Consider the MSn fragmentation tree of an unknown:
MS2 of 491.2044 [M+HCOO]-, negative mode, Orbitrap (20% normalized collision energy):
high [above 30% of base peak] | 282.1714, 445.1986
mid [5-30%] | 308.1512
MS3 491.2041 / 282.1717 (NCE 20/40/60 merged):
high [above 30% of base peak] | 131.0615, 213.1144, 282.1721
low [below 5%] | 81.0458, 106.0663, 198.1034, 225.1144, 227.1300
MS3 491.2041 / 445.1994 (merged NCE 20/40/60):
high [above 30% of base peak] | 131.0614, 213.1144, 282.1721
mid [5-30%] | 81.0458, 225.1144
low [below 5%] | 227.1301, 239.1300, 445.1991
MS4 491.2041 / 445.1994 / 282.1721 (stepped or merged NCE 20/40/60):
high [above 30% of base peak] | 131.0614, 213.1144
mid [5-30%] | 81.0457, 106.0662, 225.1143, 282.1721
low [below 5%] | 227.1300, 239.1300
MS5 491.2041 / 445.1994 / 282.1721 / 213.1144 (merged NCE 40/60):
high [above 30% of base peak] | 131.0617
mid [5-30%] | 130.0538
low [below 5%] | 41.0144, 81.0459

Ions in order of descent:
C25H27N6O5-, minus CH2O2 gives C24H25N6O3-, minus C8H5NO3 gives C16H20N5-, minus C4H7N gives C12H13N4-
Formula: C24H26N6O3
Name: N-(2H-1,3-BENZODIOXOL-5-YL)-4-{6-METHYL-2-[(4-METHYLPHENYL)AMINO]PYRIMIDIN-4-YL}PIPERAZINE-1-CARBOXAMIDE
Smiles: c1c(C)nc(Nc2ccc(C)cc2)nc1N1CCN(C(=O)Nc2ccc3c(c2)OCO3)CC1
